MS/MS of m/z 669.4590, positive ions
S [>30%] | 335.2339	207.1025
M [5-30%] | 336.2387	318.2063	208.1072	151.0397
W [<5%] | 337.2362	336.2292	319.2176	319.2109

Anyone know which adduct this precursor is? [2M+H]+. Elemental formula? C19H30N2O3. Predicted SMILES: COc1cc(C(=O)N2CCCC(C(C)N)C2)ccc1OCC(C)C. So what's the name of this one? 1-{1-[3-methoxy-4-(2-methylpropoxy)benzoyl]piperidin-3-yl}ethan-1-amine. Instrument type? Bruker timsTOF Pro 2. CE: stepped 20/40/60 eV. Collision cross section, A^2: 266.4.
